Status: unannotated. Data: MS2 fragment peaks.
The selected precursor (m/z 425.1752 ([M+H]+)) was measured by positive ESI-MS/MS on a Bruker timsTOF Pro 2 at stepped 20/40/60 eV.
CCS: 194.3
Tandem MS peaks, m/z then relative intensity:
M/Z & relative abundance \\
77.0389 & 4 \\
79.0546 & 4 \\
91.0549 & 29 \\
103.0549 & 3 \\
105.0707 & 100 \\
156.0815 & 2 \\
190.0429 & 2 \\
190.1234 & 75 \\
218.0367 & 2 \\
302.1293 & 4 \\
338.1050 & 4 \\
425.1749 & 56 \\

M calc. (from [M+H]+): 425.1752 - 1.0073 = 424.1679 Da
183 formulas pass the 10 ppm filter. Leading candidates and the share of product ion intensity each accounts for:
C21H24N6O2S -0.5 ppm, 98%
C16H25ClN10S +1.5 ppm, 98%
C18H22F2N6O4 +2.0 ppm, 98%
C23H25ClN4O2 +3.1 ppm, 100%
Fragment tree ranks C23H25ClN4O2 first (+3.1 ppm, RDBE 13).
Proposed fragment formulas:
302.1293 C19H16N3O+, loss of C4H10ClNO
190.1234 C12H16NO+, loss of C11H10ClN3O
105.0707 C8H9+, loss of C15H17ClN4O2
91.0549 C7H7+, loss of C16H19ClN4O2; benzyl/tropylium
79.0546 C6H7+, loss of C17H19ClN4O2
Matched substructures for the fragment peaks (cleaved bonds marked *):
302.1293 *Cc1ccccc1CNc1cnn(Cc2ccccc2)c(=O)c1*
190.1234 *Cc1ccccc1CN1CCOCC1
105.0707 *Cc1ccccc1C*
91.0549 *Cc1ccccc1
ID: c1cccc(CN2CCOCC2)c1CNc1cnn(Cc2ccccc2)c(=O)c1Cl  FORMULA: C23H25ClN4O2
